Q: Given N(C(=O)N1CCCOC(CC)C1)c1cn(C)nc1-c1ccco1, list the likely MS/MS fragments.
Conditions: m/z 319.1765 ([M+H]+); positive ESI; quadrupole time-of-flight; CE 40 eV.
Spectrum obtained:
ions:
  - [190.062, 100]
  - [130.123, 49]
  - [86.096, 46]
  - [162.067, 42]
  - [121.040, 32]
  - [93.045, 19]
  - [112.112, 19]
  - [119.060, 15]
  - [135.055, 15]
  - [134.071, 11]
  - [84.081, 8]
  - [70.065, 7]
  - [146.071, 6]
  - [84.045, 5]
  - [92.050, 5]
  - [120.068, 5]
CCS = 173.4
